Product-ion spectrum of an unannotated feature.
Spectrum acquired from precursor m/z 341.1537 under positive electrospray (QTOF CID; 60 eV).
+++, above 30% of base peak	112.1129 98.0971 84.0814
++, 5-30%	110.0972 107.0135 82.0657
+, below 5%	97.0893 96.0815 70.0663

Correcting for [M+H]+, the parent compound comes out at 341.1537 - 1.0073 = 340.1464 Da.
Elemental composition C16H24N2O4S (+2.2 ppm, RDBE 6), picked from 60 formulas within 10 ppm.
What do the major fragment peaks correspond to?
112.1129 C7H14N+, loss of C9H11NO4S
110.0972 C7H12N+, loss of C9H13NO4S
107.0135 C6H3O2+, loss of C10H22N2O2S
98.0971 C6H12N+, loss of C10H13NO4S
84.0814 C5H10N+, loss of C11H15NO4S
Each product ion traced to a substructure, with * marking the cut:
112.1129 *CC1CCCN1CC
110.0972 *CC1CCCN1CC
98.0971 *C1CCCN1CC
Identified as CCN1CCCC1CN(C)S(=O)(=O)c1cccc2c1OCCO2 (molecular formula C16H24N2O4S).
